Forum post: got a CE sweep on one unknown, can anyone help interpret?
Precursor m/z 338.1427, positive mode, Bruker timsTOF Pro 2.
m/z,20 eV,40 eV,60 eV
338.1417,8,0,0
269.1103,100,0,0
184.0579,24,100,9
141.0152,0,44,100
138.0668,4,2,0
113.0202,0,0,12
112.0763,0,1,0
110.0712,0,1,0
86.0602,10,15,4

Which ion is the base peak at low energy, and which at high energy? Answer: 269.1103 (C13H15F2N2O2+) and 141.0152 (C7H3F2O+), respectively.
- Anyone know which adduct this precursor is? [M+H]+
- Fragment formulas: 269.1103 C13H15F2N2O2+; 184.0579 C9H8F2NO+; 141.0152 C7H3F2O+; 113.0202 C6H3F2+; 86.0602 C4H8NO+
- Proposed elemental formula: C15H17F2N5O2
- Translate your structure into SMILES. O=C(CCCn1cncn1)NCCNC(=O)c1ccc(F)cc1F
